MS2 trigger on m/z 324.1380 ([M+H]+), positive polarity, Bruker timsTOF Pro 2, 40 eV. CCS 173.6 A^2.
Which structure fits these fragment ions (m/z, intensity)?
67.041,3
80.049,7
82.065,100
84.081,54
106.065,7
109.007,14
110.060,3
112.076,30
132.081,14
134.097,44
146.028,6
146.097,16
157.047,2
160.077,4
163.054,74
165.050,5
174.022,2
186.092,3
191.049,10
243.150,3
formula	C15H21N3O3S
smiles	CC1Cc2ccccc2N1C(=O)C1CCN(S(N)(=O)=O)CC1
